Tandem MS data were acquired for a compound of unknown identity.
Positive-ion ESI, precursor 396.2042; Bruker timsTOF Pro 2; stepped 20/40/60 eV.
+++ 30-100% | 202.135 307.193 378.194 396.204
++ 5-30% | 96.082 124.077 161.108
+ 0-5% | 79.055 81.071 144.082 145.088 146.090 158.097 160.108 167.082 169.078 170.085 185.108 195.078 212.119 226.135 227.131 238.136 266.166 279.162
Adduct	[M+H]+
Neutral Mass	395.1957
Precursor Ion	C21H26N5O3+
Fragments	378.194 C21H24N5O2+, 307.193 C19H23N4+, 202.135 C12H16N3+
Neutral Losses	H2O (water) to 378.194
Formula	C21H25N5O3
Rdbe	12
Groups	amide, imide, urea, benzene ring, pyrazole
Smiles	Cc1cc(C)cc(-n2nc(NC(=O)C3CCC4(CC3)NC(=O)NC4=O)cc2C)c1
